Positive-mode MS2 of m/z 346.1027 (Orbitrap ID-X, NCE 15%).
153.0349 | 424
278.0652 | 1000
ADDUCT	[M+H]+
NEUTRAL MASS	345.0947
FORMULA	C17H16FN3O2S
RDBE	11
GROUPS	amide, methoxy, benzene ring, thiophene, pyrazole, aryl fluoride
SMILES	COc1ccc(C(=O)NCC(c2cccs2)n2cccn2)cc1F
